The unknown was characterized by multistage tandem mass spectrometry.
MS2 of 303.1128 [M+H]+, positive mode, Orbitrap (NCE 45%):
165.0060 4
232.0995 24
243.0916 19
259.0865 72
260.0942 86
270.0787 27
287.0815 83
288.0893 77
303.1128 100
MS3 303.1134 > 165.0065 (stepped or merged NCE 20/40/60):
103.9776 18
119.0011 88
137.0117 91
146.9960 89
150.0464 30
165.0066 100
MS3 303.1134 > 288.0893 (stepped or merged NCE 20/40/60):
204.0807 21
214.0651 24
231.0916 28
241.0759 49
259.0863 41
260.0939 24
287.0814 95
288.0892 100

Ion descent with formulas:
C19H15N2O2+ -(CH3)-> C18H12N2O2+
Q: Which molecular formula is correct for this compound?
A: C19H14N2O2
Q: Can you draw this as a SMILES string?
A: C(#N)c1c(OC)nc2c(c1-c1ccco1)CCc1ccccc1-2
